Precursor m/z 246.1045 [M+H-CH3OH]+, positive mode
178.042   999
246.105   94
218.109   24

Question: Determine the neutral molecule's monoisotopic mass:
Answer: 277.1227
Question: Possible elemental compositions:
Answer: C7H16FN9S (+0.4 ppm), C9H19F4N3S (-0.5 ppm), C14H16FN3O2 (+2.8 ppm), C9H19N5O3S (+9.3 ppm); 18 CHNOPSFCl formulas within 10 ppm
Question: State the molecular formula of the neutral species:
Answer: C14H16FN3O2
Question: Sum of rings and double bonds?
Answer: 8
Question: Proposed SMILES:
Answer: COC(C)(C(=O)Nc1nc2ccc(F)cc2[nH]1)C1CC1
Question: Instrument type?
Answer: Bruker timsTOF Pro 2
Question: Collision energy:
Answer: 20 eV
